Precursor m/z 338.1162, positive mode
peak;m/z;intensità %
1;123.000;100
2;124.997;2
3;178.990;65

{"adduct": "[M+H]+", "formula": "C17H20ClNO4", "precursor_ion": "C17H21ClNO4+", "fragments": "178.990 C9H4ClO2+; 123.000 C7H4Cl+", "smiles": "CC(C)OCC1CN(C(=O)c2oc3ccccc3c2Cl)CCO1", "name": "4-(3-chloro-1-benzofuran-2-carbonyl)-2-[(propan-2-yloxy)methyl]morpholine", "instrument": "Bruker timsTOF Pro 2", "collision_energy": "60 eV", "ccs": "257.9"}
